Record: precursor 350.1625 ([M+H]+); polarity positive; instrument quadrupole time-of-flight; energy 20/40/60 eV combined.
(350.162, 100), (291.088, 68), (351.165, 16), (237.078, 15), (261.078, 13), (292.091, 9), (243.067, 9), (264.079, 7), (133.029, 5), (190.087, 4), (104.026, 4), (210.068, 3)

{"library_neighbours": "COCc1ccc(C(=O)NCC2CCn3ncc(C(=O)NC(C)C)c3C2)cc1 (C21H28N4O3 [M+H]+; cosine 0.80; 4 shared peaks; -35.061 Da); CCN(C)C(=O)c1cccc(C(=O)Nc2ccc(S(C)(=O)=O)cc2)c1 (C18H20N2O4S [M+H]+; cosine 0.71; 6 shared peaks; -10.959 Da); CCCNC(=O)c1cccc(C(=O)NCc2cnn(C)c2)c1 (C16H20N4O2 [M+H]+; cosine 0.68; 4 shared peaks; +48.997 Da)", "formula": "C19H19N5O2", "rdbe": "13", "groups": "amide; benzene ring", "smiles": "CCN(C)C(=O)c1cccc(C(=O)Nc2cccc(-n3cnnc3)c2)c1"}
